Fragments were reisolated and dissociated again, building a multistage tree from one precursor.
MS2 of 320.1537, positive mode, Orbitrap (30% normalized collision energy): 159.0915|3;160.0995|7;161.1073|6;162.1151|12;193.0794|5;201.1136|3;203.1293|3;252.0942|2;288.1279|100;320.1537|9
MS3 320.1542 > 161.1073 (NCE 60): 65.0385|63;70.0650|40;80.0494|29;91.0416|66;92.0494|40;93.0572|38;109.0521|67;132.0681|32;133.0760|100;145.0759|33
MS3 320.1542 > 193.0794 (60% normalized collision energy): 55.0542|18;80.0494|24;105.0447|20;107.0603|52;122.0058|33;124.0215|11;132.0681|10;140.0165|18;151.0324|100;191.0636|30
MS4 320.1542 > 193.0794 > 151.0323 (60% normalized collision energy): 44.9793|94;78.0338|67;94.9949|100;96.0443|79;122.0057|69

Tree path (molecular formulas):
C15H22N5OS+ -(C5H9N3OS)-> C10H13N2+
ADDUCT	[M+H]+
FORMULA	C15H21N5OS
SMILES	COC(C)c1nsc(NCc2ccnc(N3CCCC3)c2)n1
